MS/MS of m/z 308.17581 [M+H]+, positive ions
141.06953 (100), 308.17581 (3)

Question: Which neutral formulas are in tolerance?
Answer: C19H21N3O (+0.2 ppm), C11H23ClFN7 (-0.7 ppm), C9H19F2N9O (+1.5 ppm), C11H25N5O3S (+2.4 ppm), C14H21F4N3 (+4.5 ppm); 7 CHNOPSFCl formulas within 5 ppm
Question: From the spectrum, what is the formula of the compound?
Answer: C19H21N3O
Question: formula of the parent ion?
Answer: C19H22N3O+
Question: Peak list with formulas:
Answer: 141.06953 C11H9+
Question: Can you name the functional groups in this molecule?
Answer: amide, benzene ring, pyrazole
Question: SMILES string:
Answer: CC(C)c1cc(C(=O)N(C)Cc2cccc3ccccc23)n[nH]1
Question: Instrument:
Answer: Orbitrap ID-X
Question: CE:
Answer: NCE 15
